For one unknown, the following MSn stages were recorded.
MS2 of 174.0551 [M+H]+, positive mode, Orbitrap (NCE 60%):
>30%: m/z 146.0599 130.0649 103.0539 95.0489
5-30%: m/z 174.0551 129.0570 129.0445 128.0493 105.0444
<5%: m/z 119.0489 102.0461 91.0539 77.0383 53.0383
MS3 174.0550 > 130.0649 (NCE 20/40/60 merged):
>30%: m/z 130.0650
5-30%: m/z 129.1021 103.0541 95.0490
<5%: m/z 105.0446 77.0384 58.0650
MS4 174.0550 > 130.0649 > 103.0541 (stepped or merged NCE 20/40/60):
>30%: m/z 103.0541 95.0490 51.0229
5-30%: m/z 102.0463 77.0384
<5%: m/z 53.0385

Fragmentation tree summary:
C10H8NO2+ -(CO2)-> C9H8N+ -(CHN)-> C8H7+
Question: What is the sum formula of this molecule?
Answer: C10H7NO2
Question: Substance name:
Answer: Isoquinoline-4-carboxylic acid
Question: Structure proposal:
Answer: O=C(O)c1cncc2ccccc12
